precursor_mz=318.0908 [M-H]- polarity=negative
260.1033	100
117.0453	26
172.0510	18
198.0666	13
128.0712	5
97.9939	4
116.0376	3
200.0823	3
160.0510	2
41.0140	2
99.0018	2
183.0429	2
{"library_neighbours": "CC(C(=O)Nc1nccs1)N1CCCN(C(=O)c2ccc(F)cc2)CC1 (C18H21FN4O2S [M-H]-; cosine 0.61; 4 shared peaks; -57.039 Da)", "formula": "C15H17N3O3S", "groups": "amide; aniline nitrogen; benzene ring; thiazole", "smiles": "O=C(NCC1COCCO1)c1cccc(Nc2nccs2)c1", "instrument": "Orbitrap ID-X", "collision_energy": "60% (normalized)"}
